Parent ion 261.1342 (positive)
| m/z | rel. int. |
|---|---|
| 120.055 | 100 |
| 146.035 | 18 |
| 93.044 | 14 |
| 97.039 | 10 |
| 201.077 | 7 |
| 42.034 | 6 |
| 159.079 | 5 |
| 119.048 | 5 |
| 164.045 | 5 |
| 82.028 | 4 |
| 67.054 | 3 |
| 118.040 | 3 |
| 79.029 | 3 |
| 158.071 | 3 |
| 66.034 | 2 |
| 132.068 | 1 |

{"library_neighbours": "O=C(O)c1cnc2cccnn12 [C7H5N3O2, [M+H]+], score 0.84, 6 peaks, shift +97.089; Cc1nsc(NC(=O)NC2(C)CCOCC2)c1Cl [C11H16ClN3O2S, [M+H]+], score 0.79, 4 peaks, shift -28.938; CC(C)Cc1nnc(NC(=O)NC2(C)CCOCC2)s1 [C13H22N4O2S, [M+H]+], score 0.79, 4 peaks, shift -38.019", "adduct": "[M+H]+", "formula": "C13H16N4O2", "fragments": "201.077 C10H9N4O+, 146.035 C7H4N3O+, 120.055 C6H6N3+, 119.048 C6H5N3+, 42.034 C2H4N+", "groups": "amide, methoxy, imidazole", "smiles": "COC1(CNC(=O)c2cnc3cccnn23)CCC1", "instrument": "Orbitrap ID-X", "collision_energy": "NCE 60"}
